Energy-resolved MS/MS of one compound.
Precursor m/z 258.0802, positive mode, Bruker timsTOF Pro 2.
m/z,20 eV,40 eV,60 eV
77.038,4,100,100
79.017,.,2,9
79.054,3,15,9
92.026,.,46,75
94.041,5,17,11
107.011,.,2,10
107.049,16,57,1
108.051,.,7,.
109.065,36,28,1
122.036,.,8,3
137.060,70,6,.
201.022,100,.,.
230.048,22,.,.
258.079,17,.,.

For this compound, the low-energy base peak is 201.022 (C8H9O4S+) and the high-energy base peak is 77.038 (C6H5+).
What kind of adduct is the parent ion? [M+H-H2O]+. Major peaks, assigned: 230.048 C9H12NO4S+; 201.022 C8H9O4S+; 137.060 C8H9O2+; 109.065 C7H9O+; 107.049 C7H7O+; 94.041 C6H6O+; 92.026 C6H4O+; 79.054 C6H7+. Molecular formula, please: C11H17NO5S. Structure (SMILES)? COc1ccc(OC)c(S(=O)(=O)NCCCO)c1. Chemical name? N-(3-hydroxypropyl)-2,5-dimethoxybenzene-1-sulfonamide.
